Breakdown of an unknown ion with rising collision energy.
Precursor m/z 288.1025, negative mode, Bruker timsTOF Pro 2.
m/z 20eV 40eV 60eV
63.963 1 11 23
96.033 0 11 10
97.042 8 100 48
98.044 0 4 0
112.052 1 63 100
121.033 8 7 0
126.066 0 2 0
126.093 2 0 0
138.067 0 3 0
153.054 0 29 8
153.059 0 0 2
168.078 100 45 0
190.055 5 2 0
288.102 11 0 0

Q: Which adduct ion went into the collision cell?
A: [M-H]-
Q: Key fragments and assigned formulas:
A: 168.078 C7H10N3O2-, 97.042 C4H5N2O-, 96.033 C4H4N2O-, 63.963 O2S-
Q: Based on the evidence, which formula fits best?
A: C11H19N3O4S
Q: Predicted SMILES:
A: CCCCS(=O)(=O)N(C)CC(=O)Nc1cc(C)on1
